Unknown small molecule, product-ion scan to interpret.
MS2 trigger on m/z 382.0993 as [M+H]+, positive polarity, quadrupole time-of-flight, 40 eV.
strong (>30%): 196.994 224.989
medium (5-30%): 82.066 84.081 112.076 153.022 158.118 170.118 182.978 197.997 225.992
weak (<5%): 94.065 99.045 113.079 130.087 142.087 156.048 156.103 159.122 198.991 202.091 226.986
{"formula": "C17H20ClN3O3S", "smiles": "C(=O)(OCC)C1CCN(C(=O)CSc2nc3ccc(Cl)cc3[nH]2)CC1", "name": "ethyl 1-{2-[(6-chloro-1H-1,3-benzodiazol-2-yl)sulfanyl]acetyl}piperidine-4-carboxylate"}
